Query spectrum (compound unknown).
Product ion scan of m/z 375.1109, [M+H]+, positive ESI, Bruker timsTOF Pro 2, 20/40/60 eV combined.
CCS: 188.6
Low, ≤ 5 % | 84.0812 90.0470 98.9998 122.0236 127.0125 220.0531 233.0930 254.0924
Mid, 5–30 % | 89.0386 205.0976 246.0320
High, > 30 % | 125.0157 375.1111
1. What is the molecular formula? C19H19ClN2O4
2. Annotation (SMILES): O=C(NC1(C(=O)O)CCCC1)c1ccc(=O)n(Cc2ccccc2Cl)c1
3. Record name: 1-{1-[(2-chlorophenyl)methyl]-6-oxo-1,6-dihydropyridine-3-amido}cyclopentane-1-carboxylic acid
